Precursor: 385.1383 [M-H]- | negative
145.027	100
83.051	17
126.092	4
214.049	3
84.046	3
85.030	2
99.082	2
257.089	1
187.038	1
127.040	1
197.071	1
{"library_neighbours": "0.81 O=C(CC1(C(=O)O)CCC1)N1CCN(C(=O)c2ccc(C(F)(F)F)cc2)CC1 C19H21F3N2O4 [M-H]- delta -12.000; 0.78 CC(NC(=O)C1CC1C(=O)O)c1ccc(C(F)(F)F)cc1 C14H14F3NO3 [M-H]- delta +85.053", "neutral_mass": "386.1453", "formula": "C18H21F3N2O4", "smiles": "CC(CC(=O)O)CC(=O)N1CCN(C(=O)c2ccc(C(F)(F)F)cc2)CC1", "instrument": "Bruker timsTOF Pro 2", "collision_energy": "60 eV", "ccs": "190.9"}
